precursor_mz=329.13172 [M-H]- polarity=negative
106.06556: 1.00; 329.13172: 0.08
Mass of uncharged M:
330.1402
Composition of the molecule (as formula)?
C18H22N2O2S
Which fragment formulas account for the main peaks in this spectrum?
106.06556 C7H8N-
Elucidated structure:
Cc1ccccc1NC(=O)NCC1(c2cccs2)CCOCC1
Instrument:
Orbitrap ID-X
Collision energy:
20% (normalized)
